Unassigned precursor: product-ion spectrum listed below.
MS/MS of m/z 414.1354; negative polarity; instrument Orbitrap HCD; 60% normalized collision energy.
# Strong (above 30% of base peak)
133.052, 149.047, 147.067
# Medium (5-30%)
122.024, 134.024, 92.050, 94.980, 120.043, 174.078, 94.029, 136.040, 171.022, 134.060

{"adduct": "[M-H]-", "neutral_mass": "415.1427", "precursor_ion": "C18H20N7O3S-", "fragments": "133.052 C6H5N4-; 92.050 C6H6N-", "formula": "C18H21N7O3S", "rdbe": "12", "groups": "amide; sulfonamide; benzene ring; piperazine", "smiles": "CC(=O)Nc1ccc(S(=O)(=O)N2CCN(c3cnn4c(C)nnc4c3)CC2)cc1", "name": "N-{4-[(4-{3-METHYL-[1,2,4]TRIAZOLO[4,3-B]PYRIDAZIN-7-YL}PIPERAZIN-1-YL)SULFONYL]PHENYL}ACETAMIDE"}
